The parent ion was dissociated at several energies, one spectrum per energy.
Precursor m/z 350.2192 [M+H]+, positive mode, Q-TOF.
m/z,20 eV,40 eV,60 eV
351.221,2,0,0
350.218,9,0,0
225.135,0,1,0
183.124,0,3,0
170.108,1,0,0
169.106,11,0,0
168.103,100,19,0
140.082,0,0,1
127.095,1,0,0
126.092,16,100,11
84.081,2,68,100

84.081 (C5H10N+) becomes the base peak at high energy, while 168.103 (C9H14NO2+) holds that role at low energy.
Which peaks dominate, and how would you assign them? 168.103 C9H14NO2+, 126.092 C7H12NO+, 84.081 C5H10N+
State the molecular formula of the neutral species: C17H27N5O3
Give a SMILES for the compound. CCc1n[nH]c(C2CN(C(=O)CC3CCCCN3C(C)=O)CCO2)n1
